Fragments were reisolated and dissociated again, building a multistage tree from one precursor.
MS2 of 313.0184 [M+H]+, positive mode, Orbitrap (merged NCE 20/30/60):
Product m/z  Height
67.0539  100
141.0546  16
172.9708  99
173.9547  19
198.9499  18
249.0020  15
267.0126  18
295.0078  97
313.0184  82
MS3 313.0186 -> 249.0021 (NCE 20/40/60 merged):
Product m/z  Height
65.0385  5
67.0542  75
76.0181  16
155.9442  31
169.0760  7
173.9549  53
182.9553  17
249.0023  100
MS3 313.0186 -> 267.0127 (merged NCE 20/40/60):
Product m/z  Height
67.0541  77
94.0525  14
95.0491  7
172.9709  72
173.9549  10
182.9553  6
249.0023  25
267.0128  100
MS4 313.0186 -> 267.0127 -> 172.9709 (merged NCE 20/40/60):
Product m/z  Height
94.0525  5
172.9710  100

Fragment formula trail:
C12H14BrN2O3+ -(CH4O3)-> C11H10BrN2+
C12H14BrN2O3+ -(CH2O2)-> C11H12BrN2O+ -(C6H6O)-> C5H6BrN2+
formula	C12H13BrN2O3
smiles	O=C(O)C1CCC(C(=O)Nc2ccc(Br)cn2)C1
